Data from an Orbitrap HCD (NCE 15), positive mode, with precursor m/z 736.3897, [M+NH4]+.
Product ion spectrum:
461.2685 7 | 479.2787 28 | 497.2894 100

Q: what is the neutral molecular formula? C38H54O13
Q: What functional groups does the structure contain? ester, ketone, alcohol, glycoside, steroid-type tetracycle
What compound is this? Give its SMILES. CC(=O)OC(C)(C)C=CC(=O)C(C)(O)C1C(O)CC2(C)C3CC=C4C(C=C(OC5OC(CO)C(O)C(O)C5O)C(=O)C4(C)C)C3(C)C(=O)CC12C
